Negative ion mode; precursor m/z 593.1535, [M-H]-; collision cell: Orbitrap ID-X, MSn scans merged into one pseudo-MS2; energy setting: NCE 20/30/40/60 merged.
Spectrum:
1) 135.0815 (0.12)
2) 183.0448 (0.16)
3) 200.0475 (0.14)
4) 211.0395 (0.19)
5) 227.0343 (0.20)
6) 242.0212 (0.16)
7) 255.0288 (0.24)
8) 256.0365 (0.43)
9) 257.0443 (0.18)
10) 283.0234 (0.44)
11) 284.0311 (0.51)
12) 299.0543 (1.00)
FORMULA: C27H30O15
NP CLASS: Shikimates and Phenylpropanoids; Coumarins
SMILES: COc1cc(OC2OC(COC3OCC(O)(CO)C3O)C(O)C(O)C2O)c2c(-c3ccc(O)c(O)c3)cc(=O)oc2c1
MAIN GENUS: Hintonia
